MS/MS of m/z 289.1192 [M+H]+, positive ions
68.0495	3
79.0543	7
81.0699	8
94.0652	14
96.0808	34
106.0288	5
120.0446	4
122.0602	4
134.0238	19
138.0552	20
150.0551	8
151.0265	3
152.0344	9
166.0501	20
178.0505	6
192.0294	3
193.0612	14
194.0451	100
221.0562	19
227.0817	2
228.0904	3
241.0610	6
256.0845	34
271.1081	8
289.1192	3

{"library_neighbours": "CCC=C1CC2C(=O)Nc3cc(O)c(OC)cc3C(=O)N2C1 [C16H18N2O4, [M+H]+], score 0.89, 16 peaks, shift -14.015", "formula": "C15H16N2O4", "fragments": "256.0845 C14H12N2O3+; 194.0451 C9H8NO4+; 96.0808 C6H10N+", "class": "1,4-benzodiazepines", "name": "Oxotomaymycin", "smiles": "CC=C1CC2C(=O)Nc3cc(O)c(OC)cc3C(=O)N2C1", "reported_from": "Streptomyces achromogenes", "instrument": "Orbitrap ID-X", "collision_energy": "NCE 45"}
